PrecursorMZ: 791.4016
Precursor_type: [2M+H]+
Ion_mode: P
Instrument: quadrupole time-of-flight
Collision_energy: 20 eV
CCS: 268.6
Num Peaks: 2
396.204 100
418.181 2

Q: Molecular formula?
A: C21H25N5O3
